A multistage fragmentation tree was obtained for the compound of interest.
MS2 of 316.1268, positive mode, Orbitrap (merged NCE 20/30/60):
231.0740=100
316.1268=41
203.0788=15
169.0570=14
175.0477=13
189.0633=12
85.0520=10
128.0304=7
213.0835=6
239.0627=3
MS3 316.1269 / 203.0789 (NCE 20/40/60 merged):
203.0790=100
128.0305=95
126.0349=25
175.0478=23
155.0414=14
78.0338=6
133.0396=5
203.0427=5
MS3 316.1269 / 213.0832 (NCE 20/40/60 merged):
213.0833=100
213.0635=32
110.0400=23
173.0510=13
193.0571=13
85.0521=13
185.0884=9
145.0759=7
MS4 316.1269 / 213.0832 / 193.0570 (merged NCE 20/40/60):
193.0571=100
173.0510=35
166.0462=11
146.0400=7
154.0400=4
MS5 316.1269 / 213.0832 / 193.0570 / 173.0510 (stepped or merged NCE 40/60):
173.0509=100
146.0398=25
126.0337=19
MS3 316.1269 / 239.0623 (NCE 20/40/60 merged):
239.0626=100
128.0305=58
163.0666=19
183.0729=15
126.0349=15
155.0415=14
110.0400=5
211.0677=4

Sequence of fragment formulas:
C14H17F3N3O2+, minus C5H7NO2 gives C9H10F3N2+
C14H17F3N3O2+, minus C4H6FNO gives C10H11F2N2O+, minus H4O gives C10H7F2N2+, minus FH gives C10H6FN2+
C14H17F3N3O2+, minus C3H8FN gives C11H9F2N2O2+
- Which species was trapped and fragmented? [M+H]+
- Predicted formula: C14H16F3N3O2
- Please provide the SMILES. O=C(NC1CC1)C1CN(c2ncccc2C(F)(F)F)CCO1
